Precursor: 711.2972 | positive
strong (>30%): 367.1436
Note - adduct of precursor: [2M+Na]+. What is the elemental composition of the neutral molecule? C19H21FN2O3. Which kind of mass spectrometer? Bruker timsTOF Pro 2. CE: 20 eV. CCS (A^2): 254.8.
